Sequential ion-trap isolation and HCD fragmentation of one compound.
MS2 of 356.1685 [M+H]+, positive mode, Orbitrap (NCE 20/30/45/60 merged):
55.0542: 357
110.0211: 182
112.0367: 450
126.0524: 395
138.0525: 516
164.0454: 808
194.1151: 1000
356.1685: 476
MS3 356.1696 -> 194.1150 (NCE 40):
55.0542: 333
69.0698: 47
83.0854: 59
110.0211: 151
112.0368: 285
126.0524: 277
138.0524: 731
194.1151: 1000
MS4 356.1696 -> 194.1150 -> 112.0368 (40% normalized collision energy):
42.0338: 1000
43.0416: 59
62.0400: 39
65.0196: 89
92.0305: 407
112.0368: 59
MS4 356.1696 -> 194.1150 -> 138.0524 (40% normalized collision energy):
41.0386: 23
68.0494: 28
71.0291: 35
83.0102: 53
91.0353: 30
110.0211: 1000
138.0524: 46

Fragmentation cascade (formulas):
C16H21F3N5O+ -(C7H6N4O)-> C9H15F3N+ -(C6H10)-> C3H5F3N+
C16H21F3N5O+ -(C7H6N4O)-> C9H15F3N+ -(C4H8)-> C5H7F3N+
Question: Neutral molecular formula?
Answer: C16H20F3N5O
Question: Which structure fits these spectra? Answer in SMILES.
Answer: c1cnc2cc(C(=O)NC(C)C3CCN(CC(F)(F)F)CC3)nn2c1
